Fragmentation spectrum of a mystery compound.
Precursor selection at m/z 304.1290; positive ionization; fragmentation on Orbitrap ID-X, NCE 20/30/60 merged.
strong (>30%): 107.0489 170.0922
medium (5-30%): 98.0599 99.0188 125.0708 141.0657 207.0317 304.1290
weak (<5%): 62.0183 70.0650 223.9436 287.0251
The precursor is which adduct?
[M+H]+
Which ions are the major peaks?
170.0922 C7H12N3O2+, 141.0657 C6H9N2O2+, 125.0708 C6H9N2O+, 107.0489 C7H7O+, 99.0188 C3H3N2O2+, 98.0599 C5H8NO+, 70.0650 C4H8N+
Seeing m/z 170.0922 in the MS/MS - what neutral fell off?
C8H6O2
Structurally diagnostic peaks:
107.0489 = hydroxybenzyl
Assigned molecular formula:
C15H17N3O4
SMILES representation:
O=C1NC(=O)C2(CCCN(C(=O)Cc3ccc(O)cc3)C2)N1
